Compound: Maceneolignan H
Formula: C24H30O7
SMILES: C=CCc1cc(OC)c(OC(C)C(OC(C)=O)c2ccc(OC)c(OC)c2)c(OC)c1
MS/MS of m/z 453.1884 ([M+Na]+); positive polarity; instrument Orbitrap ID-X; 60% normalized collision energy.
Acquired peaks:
**medium (5-30%)** 103.054 [C8H7+]; 193.086 [C11H13O3+]
**large (>30%)** 105.070 [C8H9+]; 118.041 [C8H6O+]; 124.052 [C7H8O2+]; 133.065 [C9H9O+]; 150.068 [C9H10O2+]; 165.091 [C10H13O2+]
